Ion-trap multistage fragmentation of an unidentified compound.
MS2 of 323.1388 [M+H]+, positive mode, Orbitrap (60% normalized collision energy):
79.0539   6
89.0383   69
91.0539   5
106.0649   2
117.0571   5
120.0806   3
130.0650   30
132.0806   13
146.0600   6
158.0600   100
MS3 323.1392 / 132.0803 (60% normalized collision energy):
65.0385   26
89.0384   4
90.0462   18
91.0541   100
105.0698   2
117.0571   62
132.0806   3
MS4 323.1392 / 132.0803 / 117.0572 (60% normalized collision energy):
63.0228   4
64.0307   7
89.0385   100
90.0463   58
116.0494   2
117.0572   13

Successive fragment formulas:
C19H19N2O3+, minus C10H9NO3 gives C9H10N+, minus CH3 gives C8H7N+
Which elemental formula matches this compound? C19H18N2O3
Class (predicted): Carboxylic acids and derivatives
What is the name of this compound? EiM08-36801
Proposed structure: c1ccc2c(c1)cc(C(=O)NC(Cc1ccccc1)C(=O)O)n2C
